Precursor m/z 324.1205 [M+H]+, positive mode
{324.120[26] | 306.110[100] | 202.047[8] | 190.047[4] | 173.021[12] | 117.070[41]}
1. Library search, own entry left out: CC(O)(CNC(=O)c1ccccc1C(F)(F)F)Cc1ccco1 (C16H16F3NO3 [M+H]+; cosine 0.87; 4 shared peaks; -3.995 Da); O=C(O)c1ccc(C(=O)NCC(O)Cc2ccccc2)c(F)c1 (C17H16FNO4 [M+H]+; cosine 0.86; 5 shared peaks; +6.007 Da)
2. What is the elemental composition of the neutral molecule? C17H16F3NO2
3. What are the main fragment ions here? 306.110 C17H15F3NO+; 173.021 C8H4F3O+; 117.070 C9H9+
4. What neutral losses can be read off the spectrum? H2O (water) to 306.110
5. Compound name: N-(2-hydroxy-3-phenylpropyl)-3-(trifluoromethyl)benzamide
6. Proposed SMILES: O=C(NCC(O)Cc1ccccc1)c1cccc(C(F)(F)F)c1
7. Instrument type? Orbitrap ID-X
8. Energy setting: NCE 15%
